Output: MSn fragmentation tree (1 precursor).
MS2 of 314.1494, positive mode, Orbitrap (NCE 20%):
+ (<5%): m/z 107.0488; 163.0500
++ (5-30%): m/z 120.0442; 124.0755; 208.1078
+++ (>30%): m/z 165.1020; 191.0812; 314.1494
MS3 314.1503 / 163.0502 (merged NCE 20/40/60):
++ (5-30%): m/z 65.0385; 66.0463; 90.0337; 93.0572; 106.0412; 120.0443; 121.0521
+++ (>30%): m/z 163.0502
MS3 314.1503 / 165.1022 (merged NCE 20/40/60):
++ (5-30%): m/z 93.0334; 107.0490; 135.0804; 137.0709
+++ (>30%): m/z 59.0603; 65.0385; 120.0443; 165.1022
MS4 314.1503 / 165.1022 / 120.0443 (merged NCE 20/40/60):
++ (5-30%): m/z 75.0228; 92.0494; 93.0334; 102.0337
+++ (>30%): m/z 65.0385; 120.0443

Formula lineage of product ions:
C17H20N3O3+, minus C9H13NO gives C8H7N2O2+
C17H20N3O3+, minus C8H7NO2 gives C9H13N2O+, minus C2H7N gives C7H6NO+
Q: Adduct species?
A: [M+H]+
Q: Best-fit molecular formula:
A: C17H19N3O3
Q: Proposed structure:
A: CCOc1ccccc1C=NNC(=O)Nc1ccc(OC)cc1
